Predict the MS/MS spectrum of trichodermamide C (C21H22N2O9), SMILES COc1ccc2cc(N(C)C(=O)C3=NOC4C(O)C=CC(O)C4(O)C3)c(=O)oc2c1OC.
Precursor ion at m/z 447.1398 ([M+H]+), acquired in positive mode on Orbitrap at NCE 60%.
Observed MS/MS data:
S (over 30%): m/z 206.081 [C11H12NO3+]
M (5 to 30%): m/z 247.048 [C12H9NO5+], 234.076 [C12H12NO4+], 232.024, 193.049 [C10H9O4+], 191.058 [C10H9NO3+], 178.062 [C10H10O3+], 176.034 [C9H6NO3+], 165.055 [C9H9O3+], 163.063 [C9H9NO2+], 163.039 [C9H7O3+], 162.031 [C9H6O3+], 151.075, 150.031 [C8H6O3+], 148.039 [C8H6NO2+], 132.044 [C8H6NO+]
